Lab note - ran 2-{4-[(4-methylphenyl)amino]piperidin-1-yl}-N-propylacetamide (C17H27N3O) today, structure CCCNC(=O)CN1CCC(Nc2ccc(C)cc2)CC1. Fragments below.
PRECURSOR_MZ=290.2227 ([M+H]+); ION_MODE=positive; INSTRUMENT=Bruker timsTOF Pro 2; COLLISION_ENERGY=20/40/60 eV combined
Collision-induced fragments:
Abundant:
183.1500 / 96.0817 / 290.2231
Less abundant:
72.0813 / 129.1032 / 160.1128 / 124.0767 / 84.0812
Low abundance:
203.1562 / 98.0975 / 145.0886
CCS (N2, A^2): 175.5
